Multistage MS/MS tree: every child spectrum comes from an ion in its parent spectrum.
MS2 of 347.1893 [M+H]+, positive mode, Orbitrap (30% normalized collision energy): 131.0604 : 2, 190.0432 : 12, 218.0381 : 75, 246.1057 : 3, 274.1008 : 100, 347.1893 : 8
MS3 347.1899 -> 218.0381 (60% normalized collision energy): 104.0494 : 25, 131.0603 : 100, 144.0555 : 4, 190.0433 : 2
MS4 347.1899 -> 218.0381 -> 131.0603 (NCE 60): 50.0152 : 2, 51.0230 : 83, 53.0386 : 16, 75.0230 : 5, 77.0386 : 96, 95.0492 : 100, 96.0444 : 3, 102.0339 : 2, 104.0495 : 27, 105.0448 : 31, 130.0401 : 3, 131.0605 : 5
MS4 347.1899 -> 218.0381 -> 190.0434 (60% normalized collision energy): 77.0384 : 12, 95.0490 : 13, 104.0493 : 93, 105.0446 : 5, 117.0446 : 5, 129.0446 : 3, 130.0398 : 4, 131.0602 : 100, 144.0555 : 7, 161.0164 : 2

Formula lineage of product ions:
C18H27N4OS+ -(C8H19N)-> C10H8N3OS+ -(C2HNOS)-> C8H7N2+
C18H27N4OS+ -(C8H19N)-> C10H8N3OS+ -(CO)-> C9H8N3S+
Give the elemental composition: C18H26N4OS. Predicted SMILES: CCCCNc1nc(SCC(=O)NC(C)CC)nc2ccccc12.
